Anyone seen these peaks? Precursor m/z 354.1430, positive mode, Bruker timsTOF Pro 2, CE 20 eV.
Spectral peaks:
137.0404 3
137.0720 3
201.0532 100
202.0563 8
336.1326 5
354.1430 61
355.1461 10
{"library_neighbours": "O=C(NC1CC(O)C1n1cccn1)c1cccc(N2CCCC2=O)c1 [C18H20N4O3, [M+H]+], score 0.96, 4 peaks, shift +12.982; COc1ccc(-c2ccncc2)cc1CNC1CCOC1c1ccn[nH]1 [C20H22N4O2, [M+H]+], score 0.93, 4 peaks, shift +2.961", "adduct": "[M+H]+", "formula": "C17H18F3N3O2", "fragments": "336.1326 C17H17F3N3O+; 201.0532 C10H8F3O+", "smiles": "O=C(NC1CC(O)C1n1cccn1)c1ccccc1CCC(F)(F)F"}
